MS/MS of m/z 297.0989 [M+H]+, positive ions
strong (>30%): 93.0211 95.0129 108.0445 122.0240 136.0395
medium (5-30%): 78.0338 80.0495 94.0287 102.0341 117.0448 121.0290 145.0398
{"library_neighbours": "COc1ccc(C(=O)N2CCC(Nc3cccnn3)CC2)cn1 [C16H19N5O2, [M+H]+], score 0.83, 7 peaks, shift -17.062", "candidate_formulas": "C15H12N4O3 (+2.3 ppm), C11H20O7S (-4.6 ppm), C11H16F3N2O2P (+5.0 ppm), C10H12F4N4O2 (+6.7 ppm); 40 CHNOPSFCl formulas within 10 ppm", "formula": "C15H12N4O3", "smiles": "c1nnc(-c2ccc(NC(=O)c3ccc(OC)nc3)cc2)o1", "instrument": "Bruker timsTOF Pro 2", "collision_energy": "60 eV", "ccs": "175.1"}
